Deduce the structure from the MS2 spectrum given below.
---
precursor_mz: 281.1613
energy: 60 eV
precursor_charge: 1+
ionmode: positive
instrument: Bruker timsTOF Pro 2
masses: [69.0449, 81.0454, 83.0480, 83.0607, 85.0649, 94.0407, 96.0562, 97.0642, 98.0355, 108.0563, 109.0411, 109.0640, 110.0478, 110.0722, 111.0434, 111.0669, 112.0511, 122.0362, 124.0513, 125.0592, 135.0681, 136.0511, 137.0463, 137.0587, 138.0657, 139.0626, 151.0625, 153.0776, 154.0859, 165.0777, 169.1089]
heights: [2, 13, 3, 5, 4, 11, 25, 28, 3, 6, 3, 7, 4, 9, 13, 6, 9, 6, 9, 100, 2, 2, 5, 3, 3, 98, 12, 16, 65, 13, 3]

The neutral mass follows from [M+H]+ as 281.1613 - 1.0073 = 280.1540 Da.
Of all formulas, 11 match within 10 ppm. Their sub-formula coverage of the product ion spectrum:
C13H20N4O3 +1.7 ppm, 100%
C10H21FN4O4 -2.4 ppm, 52%
C11H25N2O4P -4.2 ppm, 57%
C8H21ClN8O +4.8 ppm, 71%
C13H20F4N2 -8.0 ppm, 41%
The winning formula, C13H20N4O3, shows a +1.7 ppm deviation and RDBE 6.
Proposed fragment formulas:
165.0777 C7H9N4O+, loss of C6H12O2
153.0776 C6H9N4O+, loss of C7H12O2
151.0625 C6H7N4O+, loss of C7H14O2
111.0434 C6H7O2+, loss of C7H14N4O
110.0722 C5H8N3+, loss of C8H13NO3
97.0642 C6H9O+, loss of C7H12N4O2
96.0562 C4H6N3+, loss of C9H15NO3
94.0407 C4H4N3+, loss of C9H17NO3
81.0454 C4H5N2+, loss of C9H16N2O3
The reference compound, O=C(Nc1c(OC)ncnc1N(C)C)C1CCOCC1, has the formula C13H20N4O3.
